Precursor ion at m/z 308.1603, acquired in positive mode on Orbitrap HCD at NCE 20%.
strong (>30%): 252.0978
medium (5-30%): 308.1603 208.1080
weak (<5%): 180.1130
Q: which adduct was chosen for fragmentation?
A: [M+H]+
Q: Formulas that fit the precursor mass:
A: C15H21N3O4 (-0.6 ppm), C15H27ClFNS (-2.1 ppm), C9H22N7O3P (+2.8 ppm), C8H18F5N7 (-4.4 ppm); 10 CHNOPSFCl formulas within 5 ppm
Q: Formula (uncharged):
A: C15H21N3O4
Q: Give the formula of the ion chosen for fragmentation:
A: C15H22N3O4+
Q: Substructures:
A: lactam, methoxy, carbamate, pyridine, piperazine
Q: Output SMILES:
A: COc1cc(N2CCN(C(=O)OC(C)(C)C)CC2=O)ccn1
